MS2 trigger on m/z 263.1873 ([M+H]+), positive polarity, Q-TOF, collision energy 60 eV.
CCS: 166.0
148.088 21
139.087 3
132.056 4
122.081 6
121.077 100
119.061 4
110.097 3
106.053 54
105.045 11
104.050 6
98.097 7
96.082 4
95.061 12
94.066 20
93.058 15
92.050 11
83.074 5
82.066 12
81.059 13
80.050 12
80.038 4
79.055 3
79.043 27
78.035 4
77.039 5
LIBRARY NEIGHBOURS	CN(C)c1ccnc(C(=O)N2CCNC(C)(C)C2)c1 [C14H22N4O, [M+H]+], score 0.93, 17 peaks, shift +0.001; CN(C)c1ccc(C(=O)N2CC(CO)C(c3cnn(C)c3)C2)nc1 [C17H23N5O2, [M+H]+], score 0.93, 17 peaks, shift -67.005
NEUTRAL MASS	262.1794
FORMULA	C14H22N4O
FRAGMENTS	148.088 C8H10N3+, 121.077 C7H9N2+, 106.053 C6H6N2+, 94.066 C6H8N+, 79.043 C5H5N+
RDBE	6
SMILES	CN(C)c1ccnc(C(=O)NC2CCNC2(C)C)c1
NAME	4-(dimethylamino)-N-(2,2-dimethylpyrrolidin-3-yl)pyridine-2-carboxamide
